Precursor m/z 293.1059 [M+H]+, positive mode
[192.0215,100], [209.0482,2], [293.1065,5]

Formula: C15H17ClN2O2
Precursor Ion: C15H18ClN2O2+
Fragments: 192.0215 C10H7ClNO+
Groups: amide, benzene ring, indole, aryl chloride
Smiles: C1CC(NC(=O)c2c(Cl)c3ccccc3n2C)CCO1
Name: 3-chloro-1-methyl-N-(oxan-4-yl)-1H-indole-2-carboxamide
Instrument: Bruker timsTOF Pro 2
Collision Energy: 20 eV
Ccs: 164.7
